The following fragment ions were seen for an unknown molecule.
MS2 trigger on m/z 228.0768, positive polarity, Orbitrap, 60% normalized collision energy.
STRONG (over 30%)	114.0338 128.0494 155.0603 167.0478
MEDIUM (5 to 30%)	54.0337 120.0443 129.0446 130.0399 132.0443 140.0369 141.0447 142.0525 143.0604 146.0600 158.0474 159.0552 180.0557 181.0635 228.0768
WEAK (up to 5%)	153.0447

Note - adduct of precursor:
[M+H]+
Composition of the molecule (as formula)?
C12H9N3O2
Propose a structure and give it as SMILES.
Cc1cc(C(=O)O)nn1-c1cccc(C#N)c1
